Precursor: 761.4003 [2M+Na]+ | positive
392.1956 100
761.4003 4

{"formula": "C21H27N3O3", "fragments": "392.1956 C21H27N3NaO3+", "instrument": "Bruker timsTOF Pro 2", "collision_energy": "20 eV", "ccs": "275.4"}
